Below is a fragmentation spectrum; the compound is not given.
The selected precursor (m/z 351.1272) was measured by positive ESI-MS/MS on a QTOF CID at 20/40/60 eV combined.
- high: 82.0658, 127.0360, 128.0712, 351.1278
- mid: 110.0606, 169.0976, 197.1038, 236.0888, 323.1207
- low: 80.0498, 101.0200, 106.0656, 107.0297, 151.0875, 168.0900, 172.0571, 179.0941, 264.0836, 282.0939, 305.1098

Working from [M+H]+: M = 351.1272 - 1.0073 = 350.1199 Da.
87 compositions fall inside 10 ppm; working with C16H16F2N4O3 (+2.5 ppm; RDBE 10).
Fragment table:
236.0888 C13H12F2NO+, loss of C3H5N3O2
197.1038 C8H13N4O2+, loss of C8H4F2O
172.0571 C8H8F2NO+, loss of C8H9N3O2
128.0712 C6H10NO2+, loss of C10H7F2N3O
127.0360 C7H5F2+, loss of C9H12N4O3
110.0606 C6H8NO+, loss of C10H9F2N3O2
82.0658 C5H8N+, loss of C11H9F2N3O3
Cleaved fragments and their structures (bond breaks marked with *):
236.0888 *C1CC(*)C(NC(=O)Cc2cccc(F)c2F)C1
197.1038 *NC1CC(C(=O)O)CC1n1ccnn1
172.0571 *NC(=O)Cc1cccc(F)c1F
128.0712 *NC1CC(C(=O)O)CC1*
Note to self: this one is O=C(Cc1cccc(F)c1F)NC1CC(C(=O)O)CC1n1ccnn1, C16H16F2N4O3.
The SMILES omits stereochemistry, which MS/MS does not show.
